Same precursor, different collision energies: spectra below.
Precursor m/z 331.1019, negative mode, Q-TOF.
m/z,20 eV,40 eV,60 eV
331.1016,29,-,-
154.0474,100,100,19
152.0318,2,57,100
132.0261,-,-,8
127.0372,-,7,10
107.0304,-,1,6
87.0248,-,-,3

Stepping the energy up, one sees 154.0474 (C8H6F2N-) lose its lead to 152.0318 (C8H4F2N-).
Adduct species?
[M-H]-
Interpreted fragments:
154.0474 C8H6F2N-, 152.0318 C8H4F2N-, 127.0372 C7H5F2-
Write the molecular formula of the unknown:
C16H14F2N4O2
Structure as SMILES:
CCc1ncc(NC(=O)C(=O)N2CCc3c(F)cc(F)cc32)cn1
